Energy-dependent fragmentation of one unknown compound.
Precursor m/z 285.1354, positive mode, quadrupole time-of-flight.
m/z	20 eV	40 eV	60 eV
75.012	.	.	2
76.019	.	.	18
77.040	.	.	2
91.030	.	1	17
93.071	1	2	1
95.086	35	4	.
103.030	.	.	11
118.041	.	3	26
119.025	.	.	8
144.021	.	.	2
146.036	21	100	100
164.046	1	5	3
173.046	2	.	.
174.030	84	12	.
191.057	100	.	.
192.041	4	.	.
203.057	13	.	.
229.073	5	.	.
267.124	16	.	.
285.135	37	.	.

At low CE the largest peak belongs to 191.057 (C8H7N4O2+); by high CE, 146.036 (C7H4N3O+) is largest.
{"adduct": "[M+H]+", "fragments": "267.124 C15H15N4O+; 203.057 C9H7N4O2+; 191.057 C8H7N4O2+; 174.030 C8H4N3O2+; 146.036 C7H4N3O+; 118.041 C6H4N3+; 95.086 C7H11+; 76.019 C5H2N+", "formula": "C15H16N4O2", "smiles": "O=C(NCC1(C2CC2)CC1)c1cc2c(=O)[nH]cnc2cn1", "name": "N-({[1,1'-bi(cyclopropane)]-1-yl}methyl)-4-oxo-3H,4H-pyrido[3,4-d]pyrimidine-6-carboxamide"}
